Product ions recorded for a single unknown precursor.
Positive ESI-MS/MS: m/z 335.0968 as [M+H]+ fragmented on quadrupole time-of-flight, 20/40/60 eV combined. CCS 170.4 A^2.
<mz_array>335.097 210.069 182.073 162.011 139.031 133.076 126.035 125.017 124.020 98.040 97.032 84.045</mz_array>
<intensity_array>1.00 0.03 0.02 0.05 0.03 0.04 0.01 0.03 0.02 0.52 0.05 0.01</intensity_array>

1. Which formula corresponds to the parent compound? C17H16ClFN2O2
2. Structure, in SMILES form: c1ccc(C2CN(C(=O)c3ccncc3F)C(C)CO2)c(Cl)c1
